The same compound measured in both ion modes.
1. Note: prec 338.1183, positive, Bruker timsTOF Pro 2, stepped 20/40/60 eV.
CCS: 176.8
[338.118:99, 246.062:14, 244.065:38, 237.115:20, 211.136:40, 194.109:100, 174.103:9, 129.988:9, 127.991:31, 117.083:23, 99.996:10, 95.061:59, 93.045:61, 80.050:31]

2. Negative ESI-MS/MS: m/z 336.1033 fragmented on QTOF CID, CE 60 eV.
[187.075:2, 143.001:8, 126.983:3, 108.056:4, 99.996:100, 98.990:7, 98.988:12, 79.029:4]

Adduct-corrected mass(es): 337.1110 from 338.1183 as [M+H]+, 337.1106 from 336.1033 as [M-H]-.
1. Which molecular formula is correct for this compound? C15H17ClFN5O
2. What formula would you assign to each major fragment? from the [M+H]+ precursor, 244.065 C10H12ClFN3O+; 211.136 C10H16FN4+; 194.109 C10H13FN3+; 127.991 C5H3ClNO+; 80.050 C5H6N+
3. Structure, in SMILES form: O=C(NCC1CC(F)CN1Cc1cncnc1)c1cc(Cl)c[nH]1
4. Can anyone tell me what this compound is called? 4-chloro-N-{[(2S,4S)-4-fluoro-1-[(pyrimidin-5-yl)methyl]pyrrolidin-2-yl]methyl}-1H-pyrrole-2-carboxamide
